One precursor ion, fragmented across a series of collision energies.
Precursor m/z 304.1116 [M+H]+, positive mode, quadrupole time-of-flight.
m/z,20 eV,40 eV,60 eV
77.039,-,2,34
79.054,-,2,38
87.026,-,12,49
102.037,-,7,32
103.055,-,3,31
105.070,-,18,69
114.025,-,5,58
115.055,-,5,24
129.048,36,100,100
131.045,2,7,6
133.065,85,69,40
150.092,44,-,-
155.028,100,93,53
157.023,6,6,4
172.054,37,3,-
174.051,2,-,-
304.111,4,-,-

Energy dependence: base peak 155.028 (C6H7N2OS+) at low CE -> 129.048 (C5H9N2S+) at high CE.
Neutral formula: C15H17N3O2S
Give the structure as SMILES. CCc1cnc(NC(=O)NC2c3ccccc3CC2O)s1
